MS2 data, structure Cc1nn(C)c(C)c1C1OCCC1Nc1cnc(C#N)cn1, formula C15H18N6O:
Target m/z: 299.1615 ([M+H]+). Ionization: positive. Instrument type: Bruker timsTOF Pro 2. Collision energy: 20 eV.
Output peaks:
mz, norm. int. (%), label
111.0920, 54.7, C6H11N2+
151.0870, 8.6, C8H11N2O+
161.0464, 6.2, C7H5N4O+
171.0672, 4.0, C9H7N4+
179.1184, 11.8, C10H15N2O+
189.0777, 100.0, C9H9N4O+
241.1447, 4.7, C14H17N4+
269.1520, 5.5, C14H17N6+
281.1518, 22.2, C15H17N6+
299.1621, 64.0, C15H19N6O+
CCS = 172.7
